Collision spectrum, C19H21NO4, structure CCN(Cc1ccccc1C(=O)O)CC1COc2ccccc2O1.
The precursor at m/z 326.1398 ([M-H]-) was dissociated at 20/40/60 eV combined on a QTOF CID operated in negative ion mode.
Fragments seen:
large | 108.0217 [C6H4O2-],109.0295 [C6H5O2-],326.1395 [C19H20NO4-]
medium | 282.1498 [C18H20NO2-]
